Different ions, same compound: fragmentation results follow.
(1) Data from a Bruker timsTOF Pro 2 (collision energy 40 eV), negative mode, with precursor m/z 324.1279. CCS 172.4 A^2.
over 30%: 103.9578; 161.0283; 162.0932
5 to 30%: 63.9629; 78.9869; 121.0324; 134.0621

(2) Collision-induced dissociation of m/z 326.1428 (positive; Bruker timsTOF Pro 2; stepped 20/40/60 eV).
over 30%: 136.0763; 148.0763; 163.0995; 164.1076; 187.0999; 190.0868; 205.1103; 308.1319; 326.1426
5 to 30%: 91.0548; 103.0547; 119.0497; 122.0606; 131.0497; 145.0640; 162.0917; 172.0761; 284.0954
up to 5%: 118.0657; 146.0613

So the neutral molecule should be 325.1352 from 324.1279 as [M-H]-; 325.1355 from 326.1428 as [M+H]+.
Chemical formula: C16H23NO4S
Fragment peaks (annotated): from the [M-H]- precursor, 162.0932 C10H12NO-; 161.0283 C6H9O3S-; 103.9578 C2O3S-; 78.9869 CH3O2S-; 63.9629 O2S-
Translate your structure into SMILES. C(C(C)C)S(=O)(=O)CC(=O)N1CCC(C)c2cccc(O)c21
